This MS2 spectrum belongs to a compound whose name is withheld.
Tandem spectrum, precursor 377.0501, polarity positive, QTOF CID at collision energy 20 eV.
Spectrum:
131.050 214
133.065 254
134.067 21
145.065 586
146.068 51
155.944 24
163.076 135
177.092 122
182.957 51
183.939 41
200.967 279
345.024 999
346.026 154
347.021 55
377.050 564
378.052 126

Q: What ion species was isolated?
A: [M+H]+
Q: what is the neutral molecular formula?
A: C17H17BrN2O3
Q: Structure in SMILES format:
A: COCC1(NC(=O)c2ncccc2Br)COc2ccccc2C1
